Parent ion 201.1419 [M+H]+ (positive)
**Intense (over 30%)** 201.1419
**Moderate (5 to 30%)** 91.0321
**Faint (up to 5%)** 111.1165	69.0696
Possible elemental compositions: C10H20N2S (-0.5 ppm). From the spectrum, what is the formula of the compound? C10H20N2S. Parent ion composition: C10H21N2S+. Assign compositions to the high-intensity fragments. 111.1165 C8H15+, 91.0321 C2H7N2S+. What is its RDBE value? 2. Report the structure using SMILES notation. CSC1=NC(C)(C)CCC(C)(C)N1. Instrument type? Orbitrap ID-X. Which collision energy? NCE 20.
